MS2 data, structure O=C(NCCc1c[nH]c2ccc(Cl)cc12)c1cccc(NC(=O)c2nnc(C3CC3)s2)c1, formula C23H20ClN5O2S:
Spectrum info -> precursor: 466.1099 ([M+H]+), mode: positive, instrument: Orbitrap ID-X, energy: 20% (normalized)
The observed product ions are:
Intense: 178.042 [C10H9ClN+]	272.049 [C13H10N3O2S+]. Moderate: 289.075 [C13H13N4O2S+]	466.109 [C23H21ClN5O2S+]. Faint: 146.024 [C8H4NO2+]	340.084 [C18H15ClN3O2+]	449.082 [C23H18ClN4O2S+].
